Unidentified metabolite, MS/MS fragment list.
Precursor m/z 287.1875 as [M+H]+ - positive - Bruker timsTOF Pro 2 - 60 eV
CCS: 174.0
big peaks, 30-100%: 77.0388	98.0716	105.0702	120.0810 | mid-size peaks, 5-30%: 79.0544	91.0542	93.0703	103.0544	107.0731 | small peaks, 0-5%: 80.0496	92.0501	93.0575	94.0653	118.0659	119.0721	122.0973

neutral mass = 286.1794
precursor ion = C16H23N4O+
diagnostic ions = 77.0388 = phenyl
formula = C16H22N4O
smiles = C(C(=O)Nc1ccc(C)cc1C)C(C)n1nc(C)nc1C
